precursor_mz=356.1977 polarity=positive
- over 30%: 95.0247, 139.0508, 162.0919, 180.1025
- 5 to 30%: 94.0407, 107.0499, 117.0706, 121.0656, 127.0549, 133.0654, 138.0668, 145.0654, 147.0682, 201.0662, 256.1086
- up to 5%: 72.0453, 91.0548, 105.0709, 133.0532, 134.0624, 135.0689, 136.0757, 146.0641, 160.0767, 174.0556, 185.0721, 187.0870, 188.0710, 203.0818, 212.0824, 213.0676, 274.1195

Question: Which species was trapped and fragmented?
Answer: [M+H]+
Question: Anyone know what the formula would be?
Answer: C20H25N3O3
Question: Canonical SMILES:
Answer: O=C(c1ccn(C2CCCCC2)n1)N1CCOC(c2cccc(O)c2)C1
Question: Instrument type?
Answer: Bruker timsTOF Pro 2
Question: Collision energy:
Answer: 40 eV
Question: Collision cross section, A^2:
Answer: 188.2
